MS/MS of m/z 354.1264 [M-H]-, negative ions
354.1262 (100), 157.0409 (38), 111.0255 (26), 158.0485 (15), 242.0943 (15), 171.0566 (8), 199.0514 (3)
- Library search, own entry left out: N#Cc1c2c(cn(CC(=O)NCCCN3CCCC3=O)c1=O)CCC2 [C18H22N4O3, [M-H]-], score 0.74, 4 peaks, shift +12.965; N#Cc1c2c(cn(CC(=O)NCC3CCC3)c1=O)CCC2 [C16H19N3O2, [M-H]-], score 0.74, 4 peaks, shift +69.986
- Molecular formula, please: C19H18FN3O3
- Which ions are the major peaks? 158.0485 C9H6N2O-; 157.0409 C9H5N2O-; 111.0255 C6H4FO-
- Rings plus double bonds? 12
- Structure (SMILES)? N#Cc1c2c(cn(CC(=O)NCCOc3ccc(F)cc3)c1=O)CCC2
- Name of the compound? 2-{4-cyano-3-oxo-2H,3H,5H,6H,7H-cyclopenta[c]pyridin-2-yl}-N-[2-(4-fluorophenoxy)ethyl]acetamide
- Instrument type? Bruker timsTOF Pro 2
- Which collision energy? 20/40/60 eV combined
- Collision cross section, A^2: 181.2
